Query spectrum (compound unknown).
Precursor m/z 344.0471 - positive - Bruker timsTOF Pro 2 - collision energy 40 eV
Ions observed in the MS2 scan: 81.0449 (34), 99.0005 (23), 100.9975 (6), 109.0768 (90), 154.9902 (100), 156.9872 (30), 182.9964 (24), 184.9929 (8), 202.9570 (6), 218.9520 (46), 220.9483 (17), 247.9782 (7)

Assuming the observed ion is [M+H]+, M is 344.0471 - 1.0073 = 343.0398 Da.
Taking C13H14ClN3O4S from the 114 candidates at 10 ppm (+1.4 ppm error, RDBE 8).
The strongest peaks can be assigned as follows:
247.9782 C8H7ClNO4S+, loss of C5H8N2
218.9520 C7H4ClO4S+, loss of C6H11N3
202.9570 C7H4ClO3S+, loss of C6H11N3O
154.9902 C7H4ClO2+, loss of C6H11N3O2S
109.0768 C6H9N2+, loss of C7H6ClNO4S
81.0449 C4H5N2+, loss of C9H10ClNO4S
Bond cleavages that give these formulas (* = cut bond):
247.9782 *CNS(=O)(=O)c1cc(Cl)cc(C(=O)O)c1
218.9520 *S(=O)(=O)c1cc(Cl)cc(C(=O)O)c1
202.9570 *C(=O)c1cc(Cl)cc(S(*)(=O)=O)c1
154.9902 *c1cc(Cl)cc(C(=O)O)c1
Structure: C(CNS(=O)(=O)c1cc(Cl)cc(C(=O)O)c1)Cn1cccn1 (C13H14ClN3O4S).
